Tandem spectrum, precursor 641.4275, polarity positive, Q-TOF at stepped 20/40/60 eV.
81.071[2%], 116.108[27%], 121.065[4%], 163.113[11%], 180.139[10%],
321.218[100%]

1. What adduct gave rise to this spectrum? [2M+H]+
2. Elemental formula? C18H28N2O3
3. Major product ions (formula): 321.218 C18H29N2O3+, 180.139 C11H18NO+, 163.113 C11H15O+, 121.065 C8H9O+, 116.108 C6H14NO+
4. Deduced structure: N(CCc1ccc(OC(C)C)cc1)C(=O)NC1CCC(CO)C1
